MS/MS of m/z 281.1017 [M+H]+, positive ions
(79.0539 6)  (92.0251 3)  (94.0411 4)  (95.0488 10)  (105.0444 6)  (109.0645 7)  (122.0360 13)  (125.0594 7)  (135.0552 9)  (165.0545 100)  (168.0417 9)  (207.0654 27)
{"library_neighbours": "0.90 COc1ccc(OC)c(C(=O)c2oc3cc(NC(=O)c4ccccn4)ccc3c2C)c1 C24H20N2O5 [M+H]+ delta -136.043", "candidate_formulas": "C14H16O6 (-0.9 ppm), C8H17FN6S2 (+1.5 ppm), C8H17N4O5P (+2.7 ppm), C15H20OS2 (-4.0 ppm); 14 CHNOPSFCl formulas within 5 ppm", "formula": "C14H16O6", "name": "ethyl 4-(2,5-dimethoxyphenyl)-2,4-dioxobutanoate", "smiles": "CCOC(=O)C(=O)CC(=O)c1cc(OC)ccc1OC", "instrument": "Orbitrap ID-X", "collision_energy": "NCE 20/60 merged"}
